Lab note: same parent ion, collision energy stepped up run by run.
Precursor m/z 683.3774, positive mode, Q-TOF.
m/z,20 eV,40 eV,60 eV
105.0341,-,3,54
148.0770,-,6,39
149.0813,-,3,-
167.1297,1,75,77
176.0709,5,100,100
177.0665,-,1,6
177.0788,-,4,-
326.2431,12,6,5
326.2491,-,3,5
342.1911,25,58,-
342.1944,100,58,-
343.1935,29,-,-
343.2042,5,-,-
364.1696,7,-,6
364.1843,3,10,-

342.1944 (C18H24N5O2+) rules the low-energy spectrum, and 176.0709 (C10H10NO2+) rules the high-energy one.
Question: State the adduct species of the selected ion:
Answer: [2M+H]+
Question: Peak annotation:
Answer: 342.1944 C18H24N5O2+; 342.1911 C18H24N5O2+; 176.0709 C10H10NO2+; 167.1297 C8H15N4+; 148.0770 C9H10NO+; 105.0341 C7H5O+
Question: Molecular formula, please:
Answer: C18H23N5O2
Question: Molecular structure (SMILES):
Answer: CN(CC(=O)N1CCC(c2nncn2C)CC1)C(=O)c1ccccc1
